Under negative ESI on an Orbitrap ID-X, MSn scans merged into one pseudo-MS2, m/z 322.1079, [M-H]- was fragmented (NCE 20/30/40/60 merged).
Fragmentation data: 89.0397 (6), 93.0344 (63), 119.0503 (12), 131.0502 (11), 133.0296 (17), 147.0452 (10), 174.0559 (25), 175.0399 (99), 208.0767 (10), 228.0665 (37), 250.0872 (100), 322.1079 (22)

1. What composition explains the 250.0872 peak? C16H12NO2-
2. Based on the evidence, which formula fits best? C19H17NO4
3. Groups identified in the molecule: amide, benzene ring
4. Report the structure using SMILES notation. c12cc(NC(=O)C(C)Oc3ccccc3)ccc1c(C)cc(=O)o2
5. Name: N-(4-methyl-2-oxo-2H-chromen-7-yl)-2-phenoxypropanamide
